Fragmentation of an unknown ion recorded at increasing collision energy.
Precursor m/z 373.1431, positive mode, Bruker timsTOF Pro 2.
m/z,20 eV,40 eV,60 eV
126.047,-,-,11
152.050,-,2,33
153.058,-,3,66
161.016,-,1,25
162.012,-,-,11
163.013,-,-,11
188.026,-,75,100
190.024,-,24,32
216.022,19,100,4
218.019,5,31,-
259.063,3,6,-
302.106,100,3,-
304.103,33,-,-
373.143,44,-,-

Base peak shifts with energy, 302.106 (C16H17ClN3O+) first, then 188.026 (C11H7ClN+) at the top of the ramp.
Adduct:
[M+H]+
Which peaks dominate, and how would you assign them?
302.106 C16H17ClN3O+; 216.022 C12H7ClNO+; 188.026 C11H7ClN+; 153.058 C11H7N+; 152.050 C11H6N+
Top-ranked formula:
C19H21ClN4O2
Please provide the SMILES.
CCNC(=O)N1CCN(C(=O)c2cncc(-c3ccc(Cl)cc3)c2)CC1
